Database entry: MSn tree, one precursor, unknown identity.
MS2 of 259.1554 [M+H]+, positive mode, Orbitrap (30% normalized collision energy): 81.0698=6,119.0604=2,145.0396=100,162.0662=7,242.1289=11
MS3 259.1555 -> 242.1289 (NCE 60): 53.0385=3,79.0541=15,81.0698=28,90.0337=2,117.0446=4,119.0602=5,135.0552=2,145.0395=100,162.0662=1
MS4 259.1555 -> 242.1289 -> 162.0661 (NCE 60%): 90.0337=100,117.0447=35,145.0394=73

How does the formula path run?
C14H19N4O+ -(H3N)-> C14H16N3O+ -(C6H8)-> C8H8N3O+
Q: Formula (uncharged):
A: C14H18N4O
Q: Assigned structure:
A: C1(N)CCC(NC(=O)c2cnn3ccccc23)CC1
